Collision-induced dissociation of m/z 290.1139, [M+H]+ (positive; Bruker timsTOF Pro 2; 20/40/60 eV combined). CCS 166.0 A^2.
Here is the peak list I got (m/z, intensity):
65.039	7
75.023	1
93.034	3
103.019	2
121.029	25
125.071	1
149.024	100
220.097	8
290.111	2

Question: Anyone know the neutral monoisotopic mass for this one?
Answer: 289.1063
Question: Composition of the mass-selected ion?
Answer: C14H16N3O4+
Question: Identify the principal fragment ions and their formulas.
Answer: 220.097 C12H14NO3+, 149.024 C8H5O3+, 121.029 C7H5O2+, 93.034 C6H5O+
Question: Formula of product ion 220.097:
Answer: C12H14NO3+
Question: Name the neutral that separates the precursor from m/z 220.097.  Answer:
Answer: C2H2N2O
Question: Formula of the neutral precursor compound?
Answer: C14H15N3O4
Question: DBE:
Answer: 9
Question: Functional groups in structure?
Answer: carboxylic acid; amide; benzene ring
Question: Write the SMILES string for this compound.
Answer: c1cc(C(=O)O)ccc1C(=O)NC(c1ncon1)C(C)C
